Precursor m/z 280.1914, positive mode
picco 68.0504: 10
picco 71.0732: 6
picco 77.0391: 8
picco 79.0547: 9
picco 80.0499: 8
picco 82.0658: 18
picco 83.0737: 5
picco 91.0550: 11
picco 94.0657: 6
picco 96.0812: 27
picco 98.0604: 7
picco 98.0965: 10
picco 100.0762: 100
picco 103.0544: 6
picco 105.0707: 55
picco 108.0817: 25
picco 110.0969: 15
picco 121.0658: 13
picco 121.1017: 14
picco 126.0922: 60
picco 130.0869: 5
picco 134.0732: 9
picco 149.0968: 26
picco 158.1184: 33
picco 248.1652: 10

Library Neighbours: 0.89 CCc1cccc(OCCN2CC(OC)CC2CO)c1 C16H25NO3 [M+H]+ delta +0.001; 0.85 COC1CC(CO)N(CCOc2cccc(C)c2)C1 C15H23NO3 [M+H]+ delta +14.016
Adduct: [M+H]+
Candidate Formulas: C16H25NO3 (+2.4 ppm), C14H27F2NS (+3.2 ppm), C9H22FN7O2 (+8.0 ppm), C13H29NO3S (-9.6 ppm); 9 CHNOPSFCl formulas within 10 ppm
Formula: C16H25NO3
Precursor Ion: C16H26NO3+
Smiles: c1c(C)ccc(C)c1OCCN1CC(OC)CC1CO
Name: [(2S,4S)-1-[2-(2,5-dimethylphenoxy)ethyl]-4-methoxypyrrolidin-2-yl]methanol
Instrument: Bruker timsTOF Pro 2
Collision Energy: 40 eV
Ccs: 166.9
